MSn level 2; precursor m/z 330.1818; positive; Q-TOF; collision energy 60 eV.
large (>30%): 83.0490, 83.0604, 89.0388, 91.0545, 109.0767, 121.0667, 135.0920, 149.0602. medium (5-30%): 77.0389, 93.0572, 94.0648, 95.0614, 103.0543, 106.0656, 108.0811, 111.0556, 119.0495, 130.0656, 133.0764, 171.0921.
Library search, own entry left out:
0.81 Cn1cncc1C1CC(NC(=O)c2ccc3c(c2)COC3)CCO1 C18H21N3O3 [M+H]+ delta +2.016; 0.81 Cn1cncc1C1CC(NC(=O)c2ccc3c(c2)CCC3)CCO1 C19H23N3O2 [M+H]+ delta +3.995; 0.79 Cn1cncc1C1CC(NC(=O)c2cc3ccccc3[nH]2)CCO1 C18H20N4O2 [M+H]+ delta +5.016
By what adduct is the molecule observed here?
[M+H]+
Which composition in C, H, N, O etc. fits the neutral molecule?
C18H23N3O3
Main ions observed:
149.0602 C9H9O2+, 89.0388 C7H5+, 83.0604 C4H7N2+
RDB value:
9
Assigned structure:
COCc1cccc(C(=O)NC2CCOC(c3cncn3C)C2)c1
Putative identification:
3-(methoxymethyl)-N-[2-(1-methyl-1H-imidazol-5-yl)oxan-4-yl]benzamide
